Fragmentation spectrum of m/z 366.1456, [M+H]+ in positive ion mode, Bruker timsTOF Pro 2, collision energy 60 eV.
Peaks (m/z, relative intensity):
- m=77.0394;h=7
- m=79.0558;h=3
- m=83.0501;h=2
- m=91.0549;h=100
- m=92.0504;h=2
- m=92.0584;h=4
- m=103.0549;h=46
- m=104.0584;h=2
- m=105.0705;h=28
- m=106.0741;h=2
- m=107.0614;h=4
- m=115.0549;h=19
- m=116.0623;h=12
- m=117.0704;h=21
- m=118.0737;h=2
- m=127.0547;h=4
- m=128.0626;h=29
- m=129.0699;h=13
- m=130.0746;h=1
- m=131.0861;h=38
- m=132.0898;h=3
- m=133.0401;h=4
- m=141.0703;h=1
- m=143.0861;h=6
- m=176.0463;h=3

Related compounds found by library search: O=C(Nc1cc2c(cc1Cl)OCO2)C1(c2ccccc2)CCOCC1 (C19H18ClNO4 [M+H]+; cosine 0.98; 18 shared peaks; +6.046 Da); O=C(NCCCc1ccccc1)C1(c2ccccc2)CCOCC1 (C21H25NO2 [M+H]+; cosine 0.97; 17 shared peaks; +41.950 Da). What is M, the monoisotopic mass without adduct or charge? 365.1376. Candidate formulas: C20H19N3O4 (+2.1 ppm), C11H25ClFN3O7 (+5.0 ppm), C10H25FN3O8P (+5.5 ppm), C12H24Cl2F3N5 (+6.1 ppm), C17H23N3O4S (-7.1 ppm); 87 CHNOPSFCl formulas within 10 ppm. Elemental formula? C20H19N3O4. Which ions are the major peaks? 131.0861 C10H11+, 103.0549 C8H7+, 91.0549 C7H7+. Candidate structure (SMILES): O=C(Nc1ccc(-c2noc(=O)[nH]2)cc1)C1(c2ccccc2)CCOCC1.
